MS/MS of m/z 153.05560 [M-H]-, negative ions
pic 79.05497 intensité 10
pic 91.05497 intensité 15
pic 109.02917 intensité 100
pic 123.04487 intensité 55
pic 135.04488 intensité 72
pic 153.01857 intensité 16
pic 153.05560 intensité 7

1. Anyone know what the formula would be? C8H10O3
2. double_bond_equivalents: 4
3. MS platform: Orbitrap ID-X
4. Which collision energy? NCE 30%
